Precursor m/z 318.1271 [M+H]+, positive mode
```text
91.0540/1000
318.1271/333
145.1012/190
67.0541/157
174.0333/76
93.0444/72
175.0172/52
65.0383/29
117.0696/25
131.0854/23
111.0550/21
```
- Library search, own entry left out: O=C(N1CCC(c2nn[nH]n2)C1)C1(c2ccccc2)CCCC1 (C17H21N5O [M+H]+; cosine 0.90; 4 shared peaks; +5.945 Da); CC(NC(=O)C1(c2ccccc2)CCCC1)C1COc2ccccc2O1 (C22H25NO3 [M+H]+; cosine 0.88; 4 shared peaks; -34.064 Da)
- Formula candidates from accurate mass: C16H19N3O2S (+0.1 ppm), C14H13F2N7 (-0.7 ppm), C14H21FNO4P (+1.9 ppm), C11H22F3N3S2 (-2.8 ppm); 24 CHNOPSFCl formulas within 5 ppm
- What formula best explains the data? C16H19N3O2S
- Connectivity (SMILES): NS(=O)(=O)c1cccnc1NCC1(c2ccccc2)CCC1
- MS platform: Orbitrap ID-X
- Which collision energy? merged NCE 20/30/60
